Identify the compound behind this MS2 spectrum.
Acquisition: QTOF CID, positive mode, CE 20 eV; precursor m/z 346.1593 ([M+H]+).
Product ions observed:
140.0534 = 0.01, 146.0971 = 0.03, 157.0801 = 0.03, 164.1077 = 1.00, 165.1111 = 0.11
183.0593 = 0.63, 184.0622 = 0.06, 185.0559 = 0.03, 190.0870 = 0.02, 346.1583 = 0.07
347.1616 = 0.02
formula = C18H23N3O2S
smiles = CCc1cnc(CCNC(=O)N2CCc3ccccc3C2CO)s1
